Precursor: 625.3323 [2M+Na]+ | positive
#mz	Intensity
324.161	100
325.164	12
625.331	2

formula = C15H27NO3S
precursor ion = C30H54N2NaO6S2+
fragments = 324.161 C15H27NNaO3S+
instrument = Bruker timsTOF Pro 2
collision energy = 20 eV
ccs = 248.7
